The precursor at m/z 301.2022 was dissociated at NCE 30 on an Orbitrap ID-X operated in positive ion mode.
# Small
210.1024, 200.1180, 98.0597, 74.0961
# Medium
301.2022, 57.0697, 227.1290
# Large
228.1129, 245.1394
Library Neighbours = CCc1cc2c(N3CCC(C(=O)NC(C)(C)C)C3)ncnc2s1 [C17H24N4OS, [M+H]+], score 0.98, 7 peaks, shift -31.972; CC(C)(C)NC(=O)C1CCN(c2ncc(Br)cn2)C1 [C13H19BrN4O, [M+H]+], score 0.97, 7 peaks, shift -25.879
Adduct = [M+H]+
Neutral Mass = 300.1950
Candidate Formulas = C17H24N4O (-0.3 ppm), C17H32S2 (+1.3 ppm), C10H21FN10 (+4.8 ppm); 7 CHNOPSFCl formulas within 5 ppm
Formula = C17H24N4O
Fragments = 245.1394 C13H17N4O+, 228.1129 C13H14N3O+, 57.0697 C4H9+
Diagnostic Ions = 57.0697 = butyl cation
Groups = amide, nitrile, pyridine, pyrrolidine
Smiles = Cc1cc(C)c(C#N)c(N2CCC(C(=O)NC(C)(C)C)C2)n1
